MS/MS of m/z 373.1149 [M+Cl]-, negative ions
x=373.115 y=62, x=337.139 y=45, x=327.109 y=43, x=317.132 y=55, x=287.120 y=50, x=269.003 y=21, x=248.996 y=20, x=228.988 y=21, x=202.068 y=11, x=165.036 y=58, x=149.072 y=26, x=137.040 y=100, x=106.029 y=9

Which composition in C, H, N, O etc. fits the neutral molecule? C17H20F2N2O3. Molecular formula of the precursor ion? C17H20ClF2N2O3-. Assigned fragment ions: 337.139 C17H19F2N2O3-, 317.132 C17H18FN2O3-, 287.120 C16H16FN2O2-, 202.068 C12H9FNO-. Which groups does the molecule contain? amide; lactam; benzene ring; aryl fluoride. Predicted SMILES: O=C(NC1(c2c(F)cccc2F)COC1)C1CCC(=O)N1C(C)C. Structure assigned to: (2S)-N-[3-(2,6-difluorophenyl)oxetan-3-yl]-5-oxo-1-(propan-2-yl)pyrrolidine-2-carboxamide. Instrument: Orbitrap ID-X, MSn scans merged into one pseudo-MS2. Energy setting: merged NCE 15/20/40/60.
